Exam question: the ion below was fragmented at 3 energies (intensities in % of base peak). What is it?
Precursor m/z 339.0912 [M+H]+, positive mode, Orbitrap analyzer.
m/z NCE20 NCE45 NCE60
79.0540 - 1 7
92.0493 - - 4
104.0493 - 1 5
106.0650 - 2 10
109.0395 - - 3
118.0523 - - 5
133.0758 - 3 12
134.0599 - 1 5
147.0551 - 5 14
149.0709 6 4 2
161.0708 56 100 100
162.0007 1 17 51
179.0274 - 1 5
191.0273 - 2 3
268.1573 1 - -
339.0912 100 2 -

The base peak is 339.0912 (C17H15N4O2S+) when the collision energy is low and 161.0708 (C9H9N2O+) when it is high.
{"fragments": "162.0007 C8H4NOS+, 161.0708 C9H9N2O+, 147.0551 C8H7N2O+, 133.0758 C8H9N2+", "formula": "C17H14N4O2S", "smiles": "o1c(CNC(=O)c2ccc3ncsc3c2)ccc1-c1ccnn1C"}
